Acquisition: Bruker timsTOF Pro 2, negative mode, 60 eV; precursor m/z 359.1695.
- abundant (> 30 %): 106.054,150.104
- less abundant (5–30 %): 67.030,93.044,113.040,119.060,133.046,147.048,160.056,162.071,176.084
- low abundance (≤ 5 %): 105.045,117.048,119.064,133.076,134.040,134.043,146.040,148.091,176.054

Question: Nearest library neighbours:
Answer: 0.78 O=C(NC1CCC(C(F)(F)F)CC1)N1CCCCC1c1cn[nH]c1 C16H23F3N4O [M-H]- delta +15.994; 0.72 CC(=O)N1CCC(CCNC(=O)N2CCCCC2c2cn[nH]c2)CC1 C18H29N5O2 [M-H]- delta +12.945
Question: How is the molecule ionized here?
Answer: [M-H]-
Question: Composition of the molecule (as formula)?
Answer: C19H22F2N4O
Question: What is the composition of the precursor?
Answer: C19H21F2N4O-
Question: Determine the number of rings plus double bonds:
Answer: 10
Question: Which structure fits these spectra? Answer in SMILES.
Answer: O=C(NCC1(c2ccc(F)cc2F)CC1)N1CCCCC1c1cn[nH]c1
